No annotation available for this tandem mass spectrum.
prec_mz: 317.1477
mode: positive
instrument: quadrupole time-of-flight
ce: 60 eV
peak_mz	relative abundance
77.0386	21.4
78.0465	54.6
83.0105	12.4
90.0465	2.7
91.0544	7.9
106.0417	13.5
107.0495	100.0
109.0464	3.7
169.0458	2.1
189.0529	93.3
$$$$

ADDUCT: [M+H]+
FORMULA: C15H19F3N2O2
SMILES: O=C1NCCCCC1NCc1ccc(OCC(F)(F)F)cc1
